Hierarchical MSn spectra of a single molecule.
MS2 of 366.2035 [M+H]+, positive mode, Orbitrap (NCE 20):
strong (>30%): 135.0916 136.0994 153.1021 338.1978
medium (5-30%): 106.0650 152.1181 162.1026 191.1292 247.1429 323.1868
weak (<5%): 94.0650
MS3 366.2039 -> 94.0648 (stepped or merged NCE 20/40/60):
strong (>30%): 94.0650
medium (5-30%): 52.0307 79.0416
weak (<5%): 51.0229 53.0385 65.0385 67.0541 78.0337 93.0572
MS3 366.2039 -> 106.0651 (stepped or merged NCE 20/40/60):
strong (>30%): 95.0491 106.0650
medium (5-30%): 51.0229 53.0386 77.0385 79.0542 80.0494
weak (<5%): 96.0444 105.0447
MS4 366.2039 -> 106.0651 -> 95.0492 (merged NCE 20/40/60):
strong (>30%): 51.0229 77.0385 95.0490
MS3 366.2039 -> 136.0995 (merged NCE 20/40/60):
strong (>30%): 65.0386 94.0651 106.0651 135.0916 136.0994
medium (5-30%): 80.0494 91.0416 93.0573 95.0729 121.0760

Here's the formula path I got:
C19H24N7O+ -(C13H16N6O)-> C6H8N+
C19H24N7O+ -(C12H16N6O)-> C7H8N+
C19H24N7O+ -(C11H12N5O)-> C8H12N2+
Q: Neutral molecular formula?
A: C19H23N7O
Q: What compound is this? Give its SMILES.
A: Cc1nnnn1C(Cc1ccccc1)C(=O)NCc1cccc(N(C)C)n1
